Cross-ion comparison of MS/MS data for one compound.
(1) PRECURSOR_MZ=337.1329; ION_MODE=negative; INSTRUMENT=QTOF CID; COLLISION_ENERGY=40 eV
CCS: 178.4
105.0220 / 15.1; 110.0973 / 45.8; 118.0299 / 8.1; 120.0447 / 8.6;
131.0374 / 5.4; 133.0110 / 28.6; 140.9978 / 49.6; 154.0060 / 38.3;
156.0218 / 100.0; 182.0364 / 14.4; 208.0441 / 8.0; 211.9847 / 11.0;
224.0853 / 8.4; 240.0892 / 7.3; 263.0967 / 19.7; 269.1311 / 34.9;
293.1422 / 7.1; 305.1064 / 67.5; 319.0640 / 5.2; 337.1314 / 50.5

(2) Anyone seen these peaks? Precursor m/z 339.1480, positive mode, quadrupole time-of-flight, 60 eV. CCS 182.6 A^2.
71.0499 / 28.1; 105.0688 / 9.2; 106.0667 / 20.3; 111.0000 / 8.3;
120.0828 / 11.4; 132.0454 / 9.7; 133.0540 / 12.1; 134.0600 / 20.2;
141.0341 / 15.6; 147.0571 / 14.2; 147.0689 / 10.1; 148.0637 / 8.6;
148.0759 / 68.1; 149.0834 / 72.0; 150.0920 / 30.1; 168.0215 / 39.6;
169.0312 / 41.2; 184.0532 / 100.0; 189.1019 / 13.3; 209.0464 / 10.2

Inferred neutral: 338.1402 from 337.1329 as [M-H]-, 338.1407 from 339.1480 as [M+H]+
Formula	C17H23ClN2O3
Fragments	from the [M-H]- precursor, 305.1064 C16H18ClN2O2-, 263.0967 C14H16ClN2O-, 156.0218 C7H7ClNO-, 154.0060 C7H5ClNO-, 110.0973 C7H12N-
Smiles	C1CN(CC2(CC(=O)O)CC2)CCN1c1cc(OC)ccc1Cl
Name	2-(1-{[4-(2-chloro-5-methoxyphenyl)piperazin-1-yl]methyl}cyclopropyl)acetic acid
